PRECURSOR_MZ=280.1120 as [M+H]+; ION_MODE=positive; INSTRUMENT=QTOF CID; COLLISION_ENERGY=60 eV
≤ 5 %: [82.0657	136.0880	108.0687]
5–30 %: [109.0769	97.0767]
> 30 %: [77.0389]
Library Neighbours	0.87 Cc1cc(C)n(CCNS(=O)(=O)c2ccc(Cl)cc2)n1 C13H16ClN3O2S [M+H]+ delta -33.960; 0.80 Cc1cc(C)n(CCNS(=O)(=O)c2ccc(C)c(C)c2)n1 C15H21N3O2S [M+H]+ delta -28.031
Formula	C13H17N3O2S
Diagnostic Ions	77.0389 = phenyl
Rdbe	7
Groups	sulfonamide, benzene ring, pyrazole
Smiles	Cc1cc(C)n(CCNS(=O)(=O)c2ccccc2)n1
